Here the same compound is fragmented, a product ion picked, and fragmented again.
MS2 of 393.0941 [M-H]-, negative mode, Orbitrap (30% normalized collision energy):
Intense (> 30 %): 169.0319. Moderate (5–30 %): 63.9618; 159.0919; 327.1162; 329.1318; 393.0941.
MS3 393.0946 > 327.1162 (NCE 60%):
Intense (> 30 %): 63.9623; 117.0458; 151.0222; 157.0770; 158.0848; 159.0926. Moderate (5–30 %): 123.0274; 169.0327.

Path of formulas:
C18H21N2O4S2- -(H2O2S)-> C18H19N2O2S-
1. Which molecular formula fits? C18H22N2O4S2
2. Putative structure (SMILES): Cc1ccc(C)c(S(=O)(=O)Nc2ccc(N3CCCCS3(=O)=O)cc2)c1
